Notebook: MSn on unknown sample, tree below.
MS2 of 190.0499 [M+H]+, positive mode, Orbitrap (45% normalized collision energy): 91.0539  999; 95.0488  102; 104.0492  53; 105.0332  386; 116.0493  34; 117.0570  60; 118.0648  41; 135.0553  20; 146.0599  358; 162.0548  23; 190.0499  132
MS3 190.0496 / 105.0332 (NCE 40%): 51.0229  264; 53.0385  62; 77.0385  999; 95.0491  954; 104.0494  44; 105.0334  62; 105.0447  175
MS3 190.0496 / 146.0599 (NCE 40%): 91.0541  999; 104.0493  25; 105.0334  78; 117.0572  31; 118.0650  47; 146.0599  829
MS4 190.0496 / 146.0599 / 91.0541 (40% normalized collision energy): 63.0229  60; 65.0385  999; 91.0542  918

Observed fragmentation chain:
C10H8NO3+, minus CO2 gives C9H8NO+, minus C2HNO gives C7H7+
- Identify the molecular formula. C10H7NO3
- Enter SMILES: O=C(O)c1cnc(-c2ccccc2)o1
